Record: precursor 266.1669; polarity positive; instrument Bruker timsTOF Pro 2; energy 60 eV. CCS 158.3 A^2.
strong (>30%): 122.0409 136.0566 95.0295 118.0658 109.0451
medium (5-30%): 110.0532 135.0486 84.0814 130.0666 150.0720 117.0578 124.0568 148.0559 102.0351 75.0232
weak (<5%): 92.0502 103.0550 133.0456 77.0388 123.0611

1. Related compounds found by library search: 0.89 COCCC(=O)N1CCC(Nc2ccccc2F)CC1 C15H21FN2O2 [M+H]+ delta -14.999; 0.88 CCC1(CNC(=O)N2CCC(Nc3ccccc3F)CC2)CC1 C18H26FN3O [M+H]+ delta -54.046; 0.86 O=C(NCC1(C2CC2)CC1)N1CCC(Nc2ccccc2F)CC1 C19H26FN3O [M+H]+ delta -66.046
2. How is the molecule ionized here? [M+H]+
3. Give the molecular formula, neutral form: C14H20FN3O
4. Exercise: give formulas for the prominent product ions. 136.0566 C8H7FN+, 122.0409 C7H5FN+, 95.0295 C6H4F+
5. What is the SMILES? CCNC(=O)N1CCC(Nc2ccccc2F)CC1
